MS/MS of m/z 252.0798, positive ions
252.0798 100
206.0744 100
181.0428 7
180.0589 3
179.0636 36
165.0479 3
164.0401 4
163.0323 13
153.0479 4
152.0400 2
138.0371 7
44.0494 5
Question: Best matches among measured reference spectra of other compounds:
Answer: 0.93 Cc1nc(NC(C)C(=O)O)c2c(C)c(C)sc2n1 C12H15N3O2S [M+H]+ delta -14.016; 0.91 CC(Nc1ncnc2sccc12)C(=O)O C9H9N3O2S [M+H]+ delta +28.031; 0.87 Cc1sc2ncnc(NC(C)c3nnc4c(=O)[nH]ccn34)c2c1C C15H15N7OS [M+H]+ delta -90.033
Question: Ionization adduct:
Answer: [M+H]+
Question: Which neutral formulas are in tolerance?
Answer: C9H15FNO4P (+1.0 ppm), C11H13N3O2S (-1.3 ppm), C5H12F3N3O5 (-1.5 ppm), C6H14ClN7S (+2.1 ppm), C13H14ClNO2 (+4.8 ppm); 11 CHNOPSFCl formulas within 5 ppm
Question: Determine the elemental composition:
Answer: C11H13N3O2S
Question: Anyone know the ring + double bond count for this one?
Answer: 7
Question: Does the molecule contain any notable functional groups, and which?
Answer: carboxylic acid; thiophene; pyrimidine
Question: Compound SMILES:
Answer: Cc1sc2ncnc(NC(C)C(=O)O)c2c1C
Question: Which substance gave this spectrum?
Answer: 2-(5,6-Dimethyl-thieno[2,3-d]pyrimidin-4-ylamino)-propionic acid
Question: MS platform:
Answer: Orbitrap ID-X
Question: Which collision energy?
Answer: merged NCE 20/45/60
